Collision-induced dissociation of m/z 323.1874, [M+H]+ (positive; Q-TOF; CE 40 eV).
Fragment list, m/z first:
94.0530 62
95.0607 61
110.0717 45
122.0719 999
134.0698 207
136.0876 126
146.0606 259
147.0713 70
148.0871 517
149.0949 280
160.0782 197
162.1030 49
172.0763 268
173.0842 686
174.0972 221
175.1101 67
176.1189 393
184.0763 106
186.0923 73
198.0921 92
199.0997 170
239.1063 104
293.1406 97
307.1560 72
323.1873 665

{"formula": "C19H22N4O", "smiles": "COc1ccc2[nH]cc(C3CCN(c4cc(C)ncn4)CC3)c2c1"}
